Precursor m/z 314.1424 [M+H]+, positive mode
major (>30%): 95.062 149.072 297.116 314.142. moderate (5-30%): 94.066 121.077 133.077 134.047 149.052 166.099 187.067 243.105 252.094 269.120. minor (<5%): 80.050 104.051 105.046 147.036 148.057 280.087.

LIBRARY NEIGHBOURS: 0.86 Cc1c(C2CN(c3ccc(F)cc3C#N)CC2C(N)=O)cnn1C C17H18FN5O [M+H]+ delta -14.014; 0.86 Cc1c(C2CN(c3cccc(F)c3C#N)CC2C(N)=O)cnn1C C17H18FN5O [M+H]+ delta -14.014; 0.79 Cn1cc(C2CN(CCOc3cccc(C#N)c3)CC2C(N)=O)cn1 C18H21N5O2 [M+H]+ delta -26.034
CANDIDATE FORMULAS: C16H19N5S (-3.2 ppm), C16H16FN5O (+3.9 ppm), C13H20FN5OS (-6.8 ppm); 33 CHNOPSFCl formulas within 10 ppm
FORMULA: C16H16FN5O
NEUTRAL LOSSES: H3N (ammonia) to 297.116; CH3NO (formamide (or NH3 + CO)) to 269.120
RDBE: 11
SMILES: C1C(c2cnn(C)c2)C(C(N)=O)CN1c1cccc(F)c1C#N
INSTRUMENT: Bruker timsTOF Pro 2
COLLISION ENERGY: stepped 20/40/60 eV
CCS: 173.7
